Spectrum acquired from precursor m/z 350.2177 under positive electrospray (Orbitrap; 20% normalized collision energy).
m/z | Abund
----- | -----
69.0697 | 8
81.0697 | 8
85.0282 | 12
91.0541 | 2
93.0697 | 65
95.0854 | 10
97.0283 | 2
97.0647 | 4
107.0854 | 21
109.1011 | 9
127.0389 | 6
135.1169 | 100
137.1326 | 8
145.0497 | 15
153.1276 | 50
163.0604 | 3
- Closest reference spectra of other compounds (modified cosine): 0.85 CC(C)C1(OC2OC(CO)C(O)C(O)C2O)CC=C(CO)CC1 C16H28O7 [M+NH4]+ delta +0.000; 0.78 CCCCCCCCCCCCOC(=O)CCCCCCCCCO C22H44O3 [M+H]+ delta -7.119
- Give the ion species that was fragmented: [M+NH4]+
- Which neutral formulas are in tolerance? C12H25ClN8O (-0.3 ppm), C16H28O7 (+1.1 ppm), C17H32O2S2 (-1.5 ppm); 14 CHNOPSFCl formulas within 5 ppm
- Which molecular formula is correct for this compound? C16H28O7
- Fragment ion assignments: 153.1276 C10H17O+, 135.1169 C10H15+, 93.0697 C7H9+
- Sum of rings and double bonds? 3
- What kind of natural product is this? Terpenoids > Monoterpenoids
- Which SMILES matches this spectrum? CC(C)=CCC(O)C(C)=CCOC1OC(CO)C(O)C(O)C1O
- Common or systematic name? Rosiridin
